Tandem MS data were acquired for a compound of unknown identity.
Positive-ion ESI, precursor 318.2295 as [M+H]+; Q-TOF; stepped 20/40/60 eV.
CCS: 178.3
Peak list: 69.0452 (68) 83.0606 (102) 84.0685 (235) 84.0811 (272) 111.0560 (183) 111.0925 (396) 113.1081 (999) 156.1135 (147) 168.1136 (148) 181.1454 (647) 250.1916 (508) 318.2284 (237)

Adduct [M+H]+ -> M = 318.2295 - 1.0073 = 317.2222 Da
There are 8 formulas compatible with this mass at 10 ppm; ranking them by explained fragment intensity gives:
C17H27N5O +2.1 ppm, 100%
C14H28FN5O2 -1.5 ppm, 86%
C15H32N3O2P -3.1 ppm, 86%
C14H31N5OS -8.5 ppm, 86%
C16H32ClN3O -3.7 ppm, 77%
C17H27N5O (+2.1 ppm, RDBE 7) gives the best fit to the product ions.
Going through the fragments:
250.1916 C14H24N3O+, loss of C3H4N2
181.1454 C9H17N4+, loss of C8H11NO
113.1081 C6H13N2+, loss of C11H15N3O
111.0925 C6H11N2+, loss of C11H17N3O
84.0811 C5H10N+, loss of C12H18N4O
Give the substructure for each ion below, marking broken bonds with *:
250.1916 *C1CN(C(=O)NCCC2=CCCC2)CCN1CC
181.1454 *N1CCN(CC)C(c2ncc[nH]2)C1
113.1081 *C1CN(*)CCN1CC
111.0925 *C1CN(*)CCN1CC
Structure: CCN1CCN(C(=O)NCCC2=CCCC2)CC1c1ncc[nH]1 (C17H27N5O).
